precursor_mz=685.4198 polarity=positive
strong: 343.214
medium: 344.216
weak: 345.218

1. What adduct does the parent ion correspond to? [2M+H]+
2. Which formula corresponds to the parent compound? C19H26N4O2
3. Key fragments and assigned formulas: 343.214 C19H27N4O2+
4. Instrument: Bruker timsTOF Pro 2
5. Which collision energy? 20 eV
6. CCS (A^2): 269.4
